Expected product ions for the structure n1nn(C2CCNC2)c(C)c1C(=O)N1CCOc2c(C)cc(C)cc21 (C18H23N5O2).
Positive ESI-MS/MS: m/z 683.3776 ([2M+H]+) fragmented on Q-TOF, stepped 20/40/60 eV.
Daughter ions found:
342.193 999 C18H24N5O2+
179.093 91 C8H11N4O+
204.102 67
111.092 58
245.129 57
70.066 46 C4H8N+
314.186 32
269.166 29
230.107 21
